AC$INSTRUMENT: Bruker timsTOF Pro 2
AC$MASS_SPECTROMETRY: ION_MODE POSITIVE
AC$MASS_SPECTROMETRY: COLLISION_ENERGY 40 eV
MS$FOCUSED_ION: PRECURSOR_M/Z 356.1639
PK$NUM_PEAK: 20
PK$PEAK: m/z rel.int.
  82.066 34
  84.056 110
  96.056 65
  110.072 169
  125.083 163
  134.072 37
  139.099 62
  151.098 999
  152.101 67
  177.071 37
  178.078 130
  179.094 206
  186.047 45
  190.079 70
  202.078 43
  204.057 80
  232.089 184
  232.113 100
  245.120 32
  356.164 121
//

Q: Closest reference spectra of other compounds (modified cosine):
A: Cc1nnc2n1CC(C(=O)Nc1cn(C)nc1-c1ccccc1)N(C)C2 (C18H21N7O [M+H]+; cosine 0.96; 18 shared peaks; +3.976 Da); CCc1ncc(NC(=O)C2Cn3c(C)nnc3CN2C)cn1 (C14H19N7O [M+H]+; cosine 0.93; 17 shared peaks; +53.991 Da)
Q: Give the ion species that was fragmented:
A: [M+H]+
Q: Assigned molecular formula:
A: C17H18FN7O
Q: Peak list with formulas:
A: 232.089 C12H11FN3O+, 204.057 C10H7FN3O+, 202.078 C11H9FN3+, 190.079 C10H9FN3+, 186.047 C10H5FN3+, 179.094 C8H11N4O+, 178.078 C9H9FN3+, 84.056 C3H6N3+
Q: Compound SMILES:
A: C1c2nnc(C)n2CC(C(=O)Nc2c[nH]nc2-c2ccccc2F)N1C
